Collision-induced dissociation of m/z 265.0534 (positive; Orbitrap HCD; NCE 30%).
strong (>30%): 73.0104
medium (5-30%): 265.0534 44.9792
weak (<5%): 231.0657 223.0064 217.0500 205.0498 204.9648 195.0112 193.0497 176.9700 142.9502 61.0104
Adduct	[M+H]+
Candidate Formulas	C5H14ClFN4O3S (+0.8 ppm), C13H12O4S (+1.9 ppm), C10H13FO5S (-2.5 ppm), C6H7ClF2N8 (+4.2 ppm), C15H14Cl2 (-4.3 ppm); 15 CHNOPSFCl formulas within 5 ppm
Formula	C13H12O4S
Name	HSP27 inhibitor J2
Smiles	Cc1cc(=O)c2c(O)cc(OCC3CS3)cc2o1
